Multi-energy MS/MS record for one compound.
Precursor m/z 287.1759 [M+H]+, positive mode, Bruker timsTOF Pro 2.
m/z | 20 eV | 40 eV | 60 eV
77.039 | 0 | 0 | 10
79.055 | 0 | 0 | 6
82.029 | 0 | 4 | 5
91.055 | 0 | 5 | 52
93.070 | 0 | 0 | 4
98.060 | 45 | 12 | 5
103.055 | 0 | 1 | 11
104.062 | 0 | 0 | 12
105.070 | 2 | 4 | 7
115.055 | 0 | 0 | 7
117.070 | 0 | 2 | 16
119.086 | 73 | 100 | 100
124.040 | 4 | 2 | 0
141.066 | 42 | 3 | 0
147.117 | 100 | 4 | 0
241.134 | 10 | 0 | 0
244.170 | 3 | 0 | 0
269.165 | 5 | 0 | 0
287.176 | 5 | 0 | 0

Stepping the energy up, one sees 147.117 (C11H15+) lose its lead to 119.086 (C9H11+).
Fragments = 241.134 C15H17N2O+; 147.117 C11H15+; 141.066 C6H9N2O2+; 119.086 C9H11+; 117.070 C9H9+; 104.062 C8H8+; 103.055 C8H7+; 98.060 C5H8NO+
Formula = C17H22N2O2
Smiles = Cc1cc(C)cc(CC(C)N2C(=O)NC3(CCC3)C2=O)c1
